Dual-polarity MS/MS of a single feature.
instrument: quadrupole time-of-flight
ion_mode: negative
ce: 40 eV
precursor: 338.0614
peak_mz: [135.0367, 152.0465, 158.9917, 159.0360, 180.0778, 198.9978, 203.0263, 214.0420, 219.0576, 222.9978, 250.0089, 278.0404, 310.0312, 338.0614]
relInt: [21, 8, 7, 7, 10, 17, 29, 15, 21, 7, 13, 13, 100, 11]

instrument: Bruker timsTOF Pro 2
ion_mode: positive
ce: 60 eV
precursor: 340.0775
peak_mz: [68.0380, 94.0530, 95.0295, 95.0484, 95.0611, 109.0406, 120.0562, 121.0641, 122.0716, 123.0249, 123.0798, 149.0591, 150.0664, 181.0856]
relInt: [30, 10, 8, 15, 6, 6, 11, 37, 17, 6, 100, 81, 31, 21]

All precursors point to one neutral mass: 339.0687 from 338.0614 as [M-H]-, 339.0702 from 340.0775 as [M+H]+.
formula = C14H14FN3O4S
fragments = from the [M-H]- precursor, 310.0312 C12H9FN3O4S-; 278.0404 C12H9FN3O2S-; 250.0089 C10H5FN3O2S-; 180.0778 C8H10N3O2-; 152.0465 C6H6N3O2-
smiles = COC(=O)c1c(NS(=O)(=O)c2cccc(F)c2)nc2n1CCC2
